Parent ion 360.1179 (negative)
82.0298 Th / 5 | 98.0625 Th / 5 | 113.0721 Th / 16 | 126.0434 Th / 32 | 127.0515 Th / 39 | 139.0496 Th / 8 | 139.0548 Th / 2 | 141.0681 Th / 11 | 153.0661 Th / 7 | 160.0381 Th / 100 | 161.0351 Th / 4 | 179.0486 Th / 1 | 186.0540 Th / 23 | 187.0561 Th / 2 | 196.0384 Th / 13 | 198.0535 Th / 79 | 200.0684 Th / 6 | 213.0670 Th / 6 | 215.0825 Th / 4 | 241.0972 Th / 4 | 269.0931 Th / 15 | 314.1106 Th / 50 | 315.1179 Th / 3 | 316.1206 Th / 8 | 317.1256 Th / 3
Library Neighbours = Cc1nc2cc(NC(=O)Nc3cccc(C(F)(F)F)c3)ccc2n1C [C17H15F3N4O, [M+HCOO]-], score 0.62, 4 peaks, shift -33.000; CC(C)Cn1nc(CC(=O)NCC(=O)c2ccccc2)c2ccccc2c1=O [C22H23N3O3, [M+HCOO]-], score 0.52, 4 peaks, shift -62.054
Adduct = [M+HCOO]-
Neutral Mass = 315.1195
Candidate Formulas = C14H16F3N3O2 (+0.7 ppm), C17H18FN3S (-2.7 ppm), C16H23ClFNS (-8.5 ppm), C12H24ClFNO3P (+9.7 ppm); 43 CHNOPSFCl formulas within 10 ppm
Formula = C14H16F3N3O2
Precursor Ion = C15H17F3N3O4-
Fragments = 314.1106 C14H15F3N3O2-; 198.0535 C10H7F3N-; 160.0381 C7H5F3N-
Groups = lactam; urea; benzene ring; trifluoromethyl
Smiles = CCNC(=O)NC1CCN(c2ccc(C(F)(F)F)cc2)C1=O
Instrument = Bruker timsTOF Pro 2
Collision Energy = 40 eV
Ccs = 182.9
